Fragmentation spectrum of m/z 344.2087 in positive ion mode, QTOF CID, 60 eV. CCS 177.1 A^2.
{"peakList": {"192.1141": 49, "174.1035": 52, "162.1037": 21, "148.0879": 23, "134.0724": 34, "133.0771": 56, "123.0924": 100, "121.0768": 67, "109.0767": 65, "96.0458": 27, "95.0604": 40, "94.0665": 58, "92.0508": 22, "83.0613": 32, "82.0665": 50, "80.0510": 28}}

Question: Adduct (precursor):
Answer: [M+H]+
Question: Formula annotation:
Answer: C18H25N5O2
Question: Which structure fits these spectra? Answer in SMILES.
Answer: CN1CC(NC(=O)CCCOc2cccnc2)C(c2cncn2C)C1
